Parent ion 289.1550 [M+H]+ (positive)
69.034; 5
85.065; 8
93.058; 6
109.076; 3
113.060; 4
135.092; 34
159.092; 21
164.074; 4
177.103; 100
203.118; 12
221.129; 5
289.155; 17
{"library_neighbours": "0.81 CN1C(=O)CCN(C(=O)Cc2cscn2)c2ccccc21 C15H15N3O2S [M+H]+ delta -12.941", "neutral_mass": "288.1474", "candidate_formulas": "C16H20N2O3 (+1.1 ppm), C13H24ClF3O (+3.3 ppm), C16H20F4 (-8.3 ppm); 20 CHNOPSFCl formulas within 10 ppm", "formula": "C16H20N2O3", "smiles": "CC1CC(=O)Nc2ccccc2N1C(=O)C1CCCOC1", "instrument": "Bruker timsTOF Pro 2", "collision_energy": "20/40/60 eV combined", "ccs": "163.8"}
